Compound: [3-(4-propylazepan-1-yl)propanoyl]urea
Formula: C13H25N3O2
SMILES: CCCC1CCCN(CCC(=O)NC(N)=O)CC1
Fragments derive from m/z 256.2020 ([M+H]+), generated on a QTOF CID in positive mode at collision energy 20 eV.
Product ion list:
115.051   44; 142.160   62; 154.160   999; 213.197   318; 239.176   665; 256.203   185
